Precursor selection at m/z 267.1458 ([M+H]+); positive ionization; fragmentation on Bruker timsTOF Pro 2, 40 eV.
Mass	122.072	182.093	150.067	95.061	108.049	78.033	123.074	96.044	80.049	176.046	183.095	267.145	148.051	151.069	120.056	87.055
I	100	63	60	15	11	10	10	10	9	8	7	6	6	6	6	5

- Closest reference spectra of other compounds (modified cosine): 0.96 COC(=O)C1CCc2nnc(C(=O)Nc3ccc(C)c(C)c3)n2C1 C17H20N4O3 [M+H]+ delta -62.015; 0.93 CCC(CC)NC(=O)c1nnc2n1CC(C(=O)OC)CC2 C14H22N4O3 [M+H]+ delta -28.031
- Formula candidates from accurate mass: C9H19FN4O4 (-1.9 ppm), C12H18N4O3 (+2.4 ppm), C10H20F2N4S (+3.2 ppm), C10H23N2O4P (-3.8 ppm); 11 CHNOPSFCl formulas within 10 ppm
- Assigned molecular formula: C12H18N4O3
- Write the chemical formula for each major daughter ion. 182.093 C8H12N3O2+; 150.067 C7H8N3O+; 122.072 C6H8N3+
- Which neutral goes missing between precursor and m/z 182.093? C4H7NO
- List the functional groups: ester; amide; methoxy
- Name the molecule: methyl 3-[(propan-2-yl)carbamoyl]-5H,6H,7H,8H-[1,2,4]triazolo[4,3-a]pyridine-6-carboxylate
- Structure, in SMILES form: COC(=O)C1CCc2nnc(C(=O)NC(C)C)n2C1
